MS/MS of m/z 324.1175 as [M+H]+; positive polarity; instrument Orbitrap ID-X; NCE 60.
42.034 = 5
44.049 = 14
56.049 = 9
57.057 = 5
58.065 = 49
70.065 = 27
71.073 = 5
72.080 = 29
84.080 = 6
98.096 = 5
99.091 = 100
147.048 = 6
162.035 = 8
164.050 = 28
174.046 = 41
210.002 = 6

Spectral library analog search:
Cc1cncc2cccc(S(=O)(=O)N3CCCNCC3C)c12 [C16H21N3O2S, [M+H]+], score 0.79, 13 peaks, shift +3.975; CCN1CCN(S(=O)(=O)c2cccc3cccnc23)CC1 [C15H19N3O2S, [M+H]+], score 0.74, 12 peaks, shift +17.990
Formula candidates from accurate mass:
C15H18FN3O2S (-0.5 ppm), C13H20F2NO4P (+1.3 ppm), C16H19FNO3P (+4.8 ppm); 29 CHNOPSFCl formulas within 5 ppm
Formula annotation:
C15H18FN3O2S
Chemical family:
Organoheterocyclic compounds / Isoquinolines and derivatives
Best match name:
Ripasudil
Structure, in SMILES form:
CC1CNCCCN1S(=O)(=O)c1cccc2cncc(F)c12
